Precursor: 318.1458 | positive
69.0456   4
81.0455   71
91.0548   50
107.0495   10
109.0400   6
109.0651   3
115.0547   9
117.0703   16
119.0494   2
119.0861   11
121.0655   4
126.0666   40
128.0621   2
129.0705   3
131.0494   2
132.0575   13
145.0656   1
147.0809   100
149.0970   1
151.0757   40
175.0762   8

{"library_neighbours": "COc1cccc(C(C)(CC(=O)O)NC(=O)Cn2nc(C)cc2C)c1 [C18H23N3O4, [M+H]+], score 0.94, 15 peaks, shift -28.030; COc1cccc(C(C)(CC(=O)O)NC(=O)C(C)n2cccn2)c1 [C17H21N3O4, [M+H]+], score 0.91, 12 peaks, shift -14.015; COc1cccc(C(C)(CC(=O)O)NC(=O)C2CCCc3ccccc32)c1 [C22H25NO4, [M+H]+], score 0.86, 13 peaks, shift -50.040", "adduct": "[M+H]+", "neutral_mass": "317.1376", "formula": "C16H19N3O4", "smiles": "COc1cccc(C(C)(CC(=O)O)NC(=O)Cn2cccn2)c1", "instrument": "Bruker timsTOF Pro 2", "collision_energy": "40 eV", "ccs": "175.1"}
